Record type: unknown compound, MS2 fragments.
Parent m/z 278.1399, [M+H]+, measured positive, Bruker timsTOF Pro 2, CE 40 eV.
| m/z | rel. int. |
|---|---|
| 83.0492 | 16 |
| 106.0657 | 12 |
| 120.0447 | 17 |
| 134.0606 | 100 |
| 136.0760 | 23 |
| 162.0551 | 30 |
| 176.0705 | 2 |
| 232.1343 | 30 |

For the [M+H]+ case the neutral comes to 278.1399 - 1.0073 = 277.1326 Da.
10 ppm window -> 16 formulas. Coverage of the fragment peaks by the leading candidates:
C15H19NO4 +4.4 ppm, 99%
C13H16FN5O -4.6 ppm, 74%
C15H20ClN3 -7.0 ppm, 49%
C9H20N5O3P +8.1 ppm, 36%
C8H16FN7O3 +10.0 ppm, 36%
Most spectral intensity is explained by C15H19NO4; it sits at +4.4 ppm with RDBE 7.
Candidate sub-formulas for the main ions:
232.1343 C14H18NO2+, loss of formic acid (or H2O + CO) (CH2O2)
162.0551 C9H8NO2+, loss of C6H12O2
136.0760 C8H10NO+, loss of C7H10O3
134.0606 C8H8NO+, loss of C7H12O3
120.0447 C7H6NO+, loss of C8H14O3
106.0657 C7H8N+, loss of C8H12O4
83.0492 C5H7O+, loss of C10H13NO3
Give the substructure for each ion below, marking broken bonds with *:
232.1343 *CC(C)(C)CC(=O)N1CCOc2ccccc21
162.0551 *C(=O)N1CCOc2ccccc21
136.0760 *N1CCOc2ccccc21
134.0606 *N1CCOc2ccccc21
Identification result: 5-(3,4-dihydro-2H-1,4-benzoxazin-4-yl)-3,3-dimethyl-5-oxopentanoic acid (C15H19NO4) with SMILES CC(C)(CC(=O)O)CC(=O)N1CCOc2ccccc21.
